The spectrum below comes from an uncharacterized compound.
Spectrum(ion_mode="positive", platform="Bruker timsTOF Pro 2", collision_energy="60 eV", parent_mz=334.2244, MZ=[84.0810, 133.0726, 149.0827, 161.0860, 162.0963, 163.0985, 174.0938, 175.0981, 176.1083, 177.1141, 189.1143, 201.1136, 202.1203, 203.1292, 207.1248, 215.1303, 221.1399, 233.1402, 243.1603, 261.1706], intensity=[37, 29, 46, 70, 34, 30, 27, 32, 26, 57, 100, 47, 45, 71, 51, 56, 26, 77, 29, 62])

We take [M+H]+, so the intact neutral weighs 334.2244 - 1.0073 = 333.2171 Da.
Only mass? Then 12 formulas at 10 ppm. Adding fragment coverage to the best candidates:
C17H27N5O2 +1.9 ppm, 96%
C15H32N3O3P -3.0 ppm, 68%
C16H31NO6 +6.0 ppm, 83%
Of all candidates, C17H27N5O2 explains the product ions best (+1.9 ppm, RDBE 7).
Major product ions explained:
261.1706 C14H21N4O+, loss of C3H7NO
233.1402 C12H17N4O+, loss of C5H11NO
203.1292 C11H15N4+, loss of C6H13NO2
189.1143 C10H13N4+, loss of C7H15NO2
177.1141 C9H13N4+, loss of C8H15NO2
Bond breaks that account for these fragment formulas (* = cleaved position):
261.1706 *C1CCCN(c2cc(N3CCCC3CO)ncn2)C1
233.1402 *c1cc(N2CCCC(C(=O)NCC)C2)ncn1
Compound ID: N-ethyl-1-{6-[2-(hydroxymethyl)pyrrolidin-1-yl]pyrimidin-4-yl}piperidine-3-carboxamide; molecular formula C17H27N5O2; SMILES CCNC(=O)C1CCCN(c2cc(N3CCCC3CO)ncn2)C1
